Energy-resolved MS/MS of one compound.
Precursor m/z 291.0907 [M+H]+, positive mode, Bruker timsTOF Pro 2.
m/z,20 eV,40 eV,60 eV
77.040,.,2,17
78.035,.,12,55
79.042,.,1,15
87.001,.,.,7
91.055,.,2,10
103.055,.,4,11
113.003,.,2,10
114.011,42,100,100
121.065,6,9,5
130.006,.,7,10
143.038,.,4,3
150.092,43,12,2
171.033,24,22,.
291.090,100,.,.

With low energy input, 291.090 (C15H16ClN2O2+) is the prominent product ion; with high energy input, 114.011 (C5H5ClN+) is.
Question: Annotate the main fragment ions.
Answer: 171.033 C7H8ClN2O+; 150.092 C9H12NO+; 114.011 C5H5ClN+; 103.055 C8H7+; 79.042 C5H5N+; 78.035 C5H4N+; 77.040 C6H5+
Question: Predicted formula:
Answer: C15H15ClN2O2
Question: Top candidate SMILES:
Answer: CC(c1cccc(O)c1)N(C)C(=O)c1ccncc1Cl
Question: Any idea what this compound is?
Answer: 3-chloro-N-[1-(3-hydroxyphenyl)ethyl]-N-methylpyridine-4-carboxamide
